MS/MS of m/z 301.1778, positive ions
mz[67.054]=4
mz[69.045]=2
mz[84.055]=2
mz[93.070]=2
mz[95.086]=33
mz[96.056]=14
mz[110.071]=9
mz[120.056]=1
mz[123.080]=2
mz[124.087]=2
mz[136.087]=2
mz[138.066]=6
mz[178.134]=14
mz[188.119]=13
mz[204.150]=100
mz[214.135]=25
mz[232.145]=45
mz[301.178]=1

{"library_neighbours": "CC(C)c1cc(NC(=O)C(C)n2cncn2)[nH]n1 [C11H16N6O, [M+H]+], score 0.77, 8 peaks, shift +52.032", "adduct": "[M+H]+", "formula": "C15H20N6O", "fragments": "232.145 C13H18N3O+, 204.150 C12H18N3+, 95.086 C7H11+", "groups": "amide, pyrazole", "smiles": "CC(C(=O)Nc1cc(C2CC3CCC2C3)[nH]n1)n1cncn1", "instrument": "Bruker timsTOF Pro 2", "collision_energy": "40 eV", "ccs": "178.7"}
